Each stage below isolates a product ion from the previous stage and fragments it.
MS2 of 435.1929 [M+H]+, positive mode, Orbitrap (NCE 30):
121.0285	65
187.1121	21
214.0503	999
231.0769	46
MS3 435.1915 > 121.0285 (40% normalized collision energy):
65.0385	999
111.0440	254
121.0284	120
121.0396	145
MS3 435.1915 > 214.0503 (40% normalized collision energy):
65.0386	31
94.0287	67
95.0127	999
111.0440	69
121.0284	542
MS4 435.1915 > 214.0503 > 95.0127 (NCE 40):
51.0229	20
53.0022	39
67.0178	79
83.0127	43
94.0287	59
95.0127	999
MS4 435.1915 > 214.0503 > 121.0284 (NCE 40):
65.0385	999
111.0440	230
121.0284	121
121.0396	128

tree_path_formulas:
C25H27N2O5+ -(C18H22N2O3)-> C7H5O2+
C25H27N2O5+ -(C13H19NO2)-> C12H8NO3+ -(C7H5NO)-> C5H3O2+
C25H27N2O5+ -(C13H19NO2)-> C12H8NO3+ -(C5H3NO)-> C7H5O2+
Question: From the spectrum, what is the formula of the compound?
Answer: C25H26N2O5
Question: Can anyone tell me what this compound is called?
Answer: JW 55
Question: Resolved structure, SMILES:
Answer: COc1ccc(C2(CNC(=O)c3ccc(NC(=O)c4ccco4)cc3)CCOCC2)cc1
